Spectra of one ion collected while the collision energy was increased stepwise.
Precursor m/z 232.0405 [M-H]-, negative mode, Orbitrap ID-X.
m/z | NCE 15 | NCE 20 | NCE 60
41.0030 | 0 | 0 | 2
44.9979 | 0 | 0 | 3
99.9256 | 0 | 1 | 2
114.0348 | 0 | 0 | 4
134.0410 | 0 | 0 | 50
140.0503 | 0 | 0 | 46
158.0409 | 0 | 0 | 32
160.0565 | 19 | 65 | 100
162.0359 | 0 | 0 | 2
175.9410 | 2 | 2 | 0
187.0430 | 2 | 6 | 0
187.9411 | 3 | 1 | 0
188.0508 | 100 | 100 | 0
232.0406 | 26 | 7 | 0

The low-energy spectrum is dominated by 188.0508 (C11H7FNO-), the high-energy spectrum by 160.0565 (C10H7FN-).
FORMULA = C12H8FNO3
SMILES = O=C(O)c1ccc(=O)n(-c2ccc(F)cc2)c1
